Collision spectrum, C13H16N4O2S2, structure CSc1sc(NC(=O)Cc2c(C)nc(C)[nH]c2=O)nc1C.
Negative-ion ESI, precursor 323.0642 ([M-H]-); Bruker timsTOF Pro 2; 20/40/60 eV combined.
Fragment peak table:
Strong (over 30%): 143.982 [C4H4N2S2-] / 163.051 [C8H7N2O2-]
Medium (5 to 30%): 135.056 [C7H7N2O-] / 159.005 [C5H7N2S2-] / 323.065 [C13H15N4O2S2-]
Weak (up to 5%): 112.010 [C4H4N2S-]
